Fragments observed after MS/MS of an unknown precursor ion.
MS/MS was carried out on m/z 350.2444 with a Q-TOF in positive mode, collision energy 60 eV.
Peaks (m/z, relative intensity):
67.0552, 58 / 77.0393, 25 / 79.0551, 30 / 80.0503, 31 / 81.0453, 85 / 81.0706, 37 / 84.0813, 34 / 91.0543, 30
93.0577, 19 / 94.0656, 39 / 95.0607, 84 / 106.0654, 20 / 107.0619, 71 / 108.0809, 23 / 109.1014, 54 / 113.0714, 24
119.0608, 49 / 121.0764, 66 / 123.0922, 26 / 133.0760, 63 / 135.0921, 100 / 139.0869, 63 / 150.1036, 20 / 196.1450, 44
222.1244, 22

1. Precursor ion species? [M+H]+
2. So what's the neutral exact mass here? 349.2365
3. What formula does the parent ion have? C19H32N3O3+
4. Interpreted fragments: 135.0921 C8H11N2+, 95.0607 C5H7N2+, 81.0453 C4H5N2+
5. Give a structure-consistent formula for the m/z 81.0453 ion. C4H5N2+
6. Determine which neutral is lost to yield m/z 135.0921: C11H21NO3
7. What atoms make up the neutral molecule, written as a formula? C19H31N3O3
8. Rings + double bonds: 6
9. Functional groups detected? amide; alcohol; piperidine; pyrazole
10. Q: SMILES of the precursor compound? CC(C)C1OCCCC1C(=O)N1CCC(c2ccnn2CCO)CC1
